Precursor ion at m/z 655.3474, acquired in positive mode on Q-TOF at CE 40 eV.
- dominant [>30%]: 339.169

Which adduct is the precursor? [2M+Na]+
Candidate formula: C18H24N2O3
Product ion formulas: 339.169 C18H24N2NaO3+
